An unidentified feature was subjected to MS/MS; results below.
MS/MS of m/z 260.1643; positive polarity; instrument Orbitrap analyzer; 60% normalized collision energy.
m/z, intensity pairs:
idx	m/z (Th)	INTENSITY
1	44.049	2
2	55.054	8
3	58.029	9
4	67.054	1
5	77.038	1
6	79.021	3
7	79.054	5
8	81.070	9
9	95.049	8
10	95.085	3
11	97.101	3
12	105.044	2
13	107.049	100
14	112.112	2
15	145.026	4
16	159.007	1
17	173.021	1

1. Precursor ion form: [M+H-H2O]+
2. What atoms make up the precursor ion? C16H22NO2+
3. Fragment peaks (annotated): 107.049 C7H7O+, 95.049 C6H7O+, 81.070 C6H9+, 79.054 C6H7+, 58.029 C2H4NO+, 55.054 C4H7+
4. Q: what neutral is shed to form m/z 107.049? C9H15NO
5. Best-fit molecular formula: C16H23NO3
6. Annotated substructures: amide; phenol; alcohol; benzene ring
7. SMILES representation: OC1(CC(=O)N(C)Cc2ccc(O)cc2)CCCCC1
